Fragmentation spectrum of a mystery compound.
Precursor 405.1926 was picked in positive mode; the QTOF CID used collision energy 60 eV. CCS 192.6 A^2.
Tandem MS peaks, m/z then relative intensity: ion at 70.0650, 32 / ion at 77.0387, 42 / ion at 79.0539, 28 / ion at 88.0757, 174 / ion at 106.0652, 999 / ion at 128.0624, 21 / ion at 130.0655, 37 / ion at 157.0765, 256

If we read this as [M+H]+, the neutral should be 405.1926 - 1.0073 = 404.1853 Da.
Q: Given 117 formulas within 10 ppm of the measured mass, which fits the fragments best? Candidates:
C16H24N10OS -0.5 ppm, 100%
C23H24N4O3 +1.2 ppm, 100%
C20H25FN4O4 -1.6 ppm, 100%
Candidate C23H24N4O3 preferred (+1.2 ppm, RDBE 14); candidates such as C16H24N10OS achieve the same coverage only with more heteroatom kinds.
Taking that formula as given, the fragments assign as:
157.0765 C10H9N2+, loss of C13H16N2O3
130.0655 C9H8N+, loss of C14H17N3O3
106.0652 C7H8N+, loss of C16H17N3O3
88.0757 C4H10NO+, loss of C19H15N3O2
77.0387 C6H5+, loss of C17H20N4O3; phenyl
70.0650 C4H8N+, loss of C19H17N3O3
Substructures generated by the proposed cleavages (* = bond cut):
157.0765 *Cc1ccc(-n2cccn2)cc1
106.0652 *Cc1ccc(N*)cc1
88.0757 *N1CCOCC1
Assigned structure c1cnn(-c2ccc(CC(=O)Nc3ccc(CC(=O)N4CCOCC4)cc3)cc2)c1; molecular formula C23H24N4O3.
